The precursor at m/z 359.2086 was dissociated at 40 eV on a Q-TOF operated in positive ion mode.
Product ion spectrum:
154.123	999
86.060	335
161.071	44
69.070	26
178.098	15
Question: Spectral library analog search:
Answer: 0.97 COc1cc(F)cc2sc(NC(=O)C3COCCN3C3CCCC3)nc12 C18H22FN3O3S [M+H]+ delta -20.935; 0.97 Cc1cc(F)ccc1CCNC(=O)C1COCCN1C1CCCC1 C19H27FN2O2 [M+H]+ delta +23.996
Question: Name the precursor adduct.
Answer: [M+H]+
Question: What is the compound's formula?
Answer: C19H26N4O3
Question: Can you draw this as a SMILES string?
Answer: O=C(NCCn1c(=O)[nH]c2ccccc21)C1COCCN1CC1CCC1
